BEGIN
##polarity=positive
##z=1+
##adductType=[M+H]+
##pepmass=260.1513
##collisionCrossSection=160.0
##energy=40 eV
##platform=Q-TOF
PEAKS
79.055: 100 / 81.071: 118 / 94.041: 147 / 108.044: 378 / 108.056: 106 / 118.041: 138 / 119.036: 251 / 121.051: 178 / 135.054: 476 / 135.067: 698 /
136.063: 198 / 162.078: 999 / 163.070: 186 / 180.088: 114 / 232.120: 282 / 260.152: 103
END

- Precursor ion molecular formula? C13H18N5O+
- What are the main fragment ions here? 232.120 C11H14N5O+; 180.088 C7H10N5O+; 162.078 C7H8N5+; 136.063 C5H6N5+; 121.051 C5H5N4+; 119.036 C5H3N4+; 81.071 C6H9+; 79.055 C6H7+
- What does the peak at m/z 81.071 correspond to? C6H9+
- Which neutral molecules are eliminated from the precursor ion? C2H4 (ethylene) to 232.120
- Write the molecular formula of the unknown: C13H17N5O
- Rings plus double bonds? 8
- Detected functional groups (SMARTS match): imidazole, pyrimidine
- Best-matching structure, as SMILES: n1cnc2nc[nH]c2c1N1CCOCC2(CCC2)C1
